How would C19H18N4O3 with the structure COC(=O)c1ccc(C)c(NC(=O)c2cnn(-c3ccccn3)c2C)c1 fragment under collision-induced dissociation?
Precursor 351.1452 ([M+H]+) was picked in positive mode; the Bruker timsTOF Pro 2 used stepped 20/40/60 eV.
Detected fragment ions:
78.0345 13 C5H4N+
131.0616 3
145.0408 10
160.0881 3 C9H10N3+
186.0674 100 C10H8N3O+
319.1204 98 C18H15N4O2+
351.1459 32 C19H19N4O3+
CCS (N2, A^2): 180.6
